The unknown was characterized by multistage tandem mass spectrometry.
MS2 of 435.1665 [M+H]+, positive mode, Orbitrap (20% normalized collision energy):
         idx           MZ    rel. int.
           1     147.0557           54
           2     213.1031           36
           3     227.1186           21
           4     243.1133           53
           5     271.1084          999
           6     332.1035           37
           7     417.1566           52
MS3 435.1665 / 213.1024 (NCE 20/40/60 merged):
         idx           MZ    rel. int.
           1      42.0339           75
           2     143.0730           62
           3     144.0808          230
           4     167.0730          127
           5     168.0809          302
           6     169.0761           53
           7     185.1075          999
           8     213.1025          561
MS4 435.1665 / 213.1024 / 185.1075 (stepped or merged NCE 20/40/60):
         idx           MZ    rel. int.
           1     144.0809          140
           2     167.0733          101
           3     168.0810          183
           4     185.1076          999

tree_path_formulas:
C23H23N4O5+, minus C10H10N2O4 gives C13H13N2O+, minus CO gives C12H13N2+
Q: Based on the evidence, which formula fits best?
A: C23H22N4O5
Q: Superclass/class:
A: Diazanaphthalenes / Benzodiazines
Q: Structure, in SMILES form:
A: CC1(C)NC2N(C1=O)c1ccccc1C2(O)CC(C(=O)O)n1cnc2ccccc2c1=O
Q: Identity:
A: Tryptoquivaline Q
